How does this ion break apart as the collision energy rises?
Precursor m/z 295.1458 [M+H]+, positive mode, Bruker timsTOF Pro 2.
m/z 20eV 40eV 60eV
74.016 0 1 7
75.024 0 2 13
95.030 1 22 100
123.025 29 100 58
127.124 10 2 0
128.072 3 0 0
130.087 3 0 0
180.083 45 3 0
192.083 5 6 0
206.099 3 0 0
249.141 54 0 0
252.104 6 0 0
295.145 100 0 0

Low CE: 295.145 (C15H20FN2O3+) most intense. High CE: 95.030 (C6H4F+) most intense.
FRAGMENTS: 249.141 C14H18FN2O+; 180.083 C10H11FNO+; 123.025 C7H4FO+; 95.030 C6H4F+
FORMULA: C15H19FN2O3
SMILES: C1CN(C(C)C(=O)O)CCCN1C(=O)c1ccc(F)cc1
